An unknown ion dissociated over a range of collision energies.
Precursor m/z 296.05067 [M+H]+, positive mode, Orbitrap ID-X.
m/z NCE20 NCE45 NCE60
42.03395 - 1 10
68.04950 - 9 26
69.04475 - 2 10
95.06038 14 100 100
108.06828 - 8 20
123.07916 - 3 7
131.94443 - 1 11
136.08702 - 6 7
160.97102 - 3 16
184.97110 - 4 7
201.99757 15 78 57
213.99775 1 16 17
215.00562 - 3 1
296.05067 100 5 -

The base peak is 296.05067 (C11H15BrN5+) when the collision energy is low and 95.06038 (C5H7N2+) when it is high.
formula: C11H14BrN5
smiles: Cc1nc(C)c(Br)c(NCCc2ccn[nH]2)n1
